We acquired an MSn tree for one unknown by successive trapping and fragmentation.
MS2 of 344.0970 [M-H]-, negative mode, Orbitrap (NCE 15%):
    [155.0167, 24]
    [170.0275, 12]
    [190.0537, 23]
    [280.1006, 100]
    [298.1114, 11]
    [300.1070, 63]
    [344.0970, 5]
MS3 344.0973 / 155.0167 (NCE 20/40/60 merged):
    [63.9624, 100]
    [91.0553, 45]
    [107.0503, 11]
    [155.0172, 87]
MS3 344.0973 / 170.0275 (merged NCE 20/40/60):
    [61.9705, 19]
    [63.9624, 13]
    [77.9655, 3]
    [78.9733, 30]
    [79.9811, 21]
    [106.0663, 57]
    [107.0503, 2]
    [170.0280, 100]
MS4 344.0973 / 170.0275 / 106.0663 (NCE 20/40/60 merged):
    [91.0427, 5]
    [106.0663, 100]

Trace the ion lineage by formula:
C15H19FNO5S-, minus C8H12FNO3 gives C7H7O2S-
C15H19FNO5S-, minus C8H11FO3 gives C7H8NO2S-
Give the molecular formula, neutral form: C15H20FNO5S. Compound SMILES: Cc1cc(C(=O)O)c(F)c(S(=O)(=O)NCC2CCOCC2C)c1.
